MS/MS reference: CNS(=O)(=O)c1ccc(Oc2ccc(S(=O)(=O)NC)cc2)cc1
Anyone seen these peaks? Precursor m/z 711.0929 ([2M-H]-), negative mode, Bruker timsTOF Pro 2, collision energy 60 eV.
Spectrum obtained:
[120.045,8%]; [120.048,4%]; [170.029,12%]; [184.044,19%]; [355.043,100%]
CCS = 249.3
